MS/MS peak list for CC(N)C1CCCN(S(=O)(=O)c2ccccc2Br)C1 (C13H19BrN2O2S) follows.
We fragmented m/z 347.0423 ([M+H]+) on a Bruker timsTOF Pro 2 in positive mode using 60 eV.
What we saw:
76.031 6
82.065 3
94.042 4
96.082 3
154.950 100
182.956 10
Ion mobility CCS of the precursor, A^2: 165.3
